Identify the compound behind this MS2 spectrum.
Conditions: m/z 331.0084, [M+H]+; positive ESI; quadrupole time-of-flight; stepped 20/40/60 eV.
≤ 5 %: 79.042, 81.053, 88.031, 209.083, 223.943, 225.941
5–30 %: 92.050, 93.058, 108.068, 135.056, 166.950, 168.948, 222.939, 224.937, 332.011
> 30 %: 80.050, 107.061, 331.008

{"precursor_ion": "C15H12BrN2O2+", "formula": "C15H11BrN2O2", "rdbe": "11", "groups": "amide, benzene ring, pyridine, furan, aryl bromide", "smiles": "O=C(NCc1ccncc1)c1cc2cc(Br)ccc2o1"}
